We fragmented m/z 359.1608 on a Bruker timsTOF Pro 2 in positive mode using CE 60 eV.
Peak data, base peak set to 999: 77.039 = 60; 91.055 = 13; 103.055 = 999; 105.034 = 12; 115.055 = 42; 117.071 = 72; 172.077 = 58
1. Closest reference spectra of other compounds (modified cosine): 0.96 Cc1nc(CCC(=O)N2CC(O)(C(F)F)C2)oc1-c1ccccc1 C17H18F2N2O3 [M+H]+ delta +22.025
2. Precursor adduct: [M+H]+
3. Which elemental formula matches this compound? C19H22N2O5
4. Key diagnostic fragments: 77.039 = phenyl
5. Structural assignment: Cc1nc(CCC(=O)N2CCOC(CC(=O)O)C2)oc1-c1ccccc1
